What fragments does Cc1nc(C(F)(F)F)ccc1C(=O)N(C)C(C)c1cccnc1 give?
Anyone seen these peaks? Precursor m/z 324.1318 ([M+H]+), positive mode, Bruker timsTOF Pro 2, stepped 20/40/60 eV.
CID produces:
mz,intensity
80.050,8
106.066,34
108.081,7
110.040,3
121.077,5
135.092,4
140.031,7
142.047,6
160.037,17
188.032,13
201.064,23
324.133,100
